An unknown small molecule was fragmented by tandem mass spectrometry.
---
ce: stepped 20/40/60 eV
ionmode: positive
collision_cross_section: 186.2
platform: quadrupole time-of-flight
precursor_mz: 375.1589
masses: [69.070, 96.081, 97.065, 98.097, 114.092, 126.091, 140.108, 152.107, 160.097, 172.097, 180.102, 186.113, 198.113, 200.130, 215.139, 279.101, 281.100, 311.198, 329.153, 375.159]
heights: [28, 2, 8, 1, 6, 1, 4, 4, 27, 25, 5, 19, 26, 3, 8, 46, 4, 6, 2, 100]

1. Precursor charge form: [M+H]+
2. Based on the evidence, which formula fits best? C16H26N2O6S
3. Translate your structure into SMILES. O=C(O)C(O)C1CCCN(S(=O)(=O)C2CN(C(=O)C3CCCC3)C2)C1
4. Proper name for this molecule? 2-{1-[(1-cyclopentanecarbonylazetidin-3-yl)sulfonyl]piperidin-3-yl}-2-hydroxyacetic acid
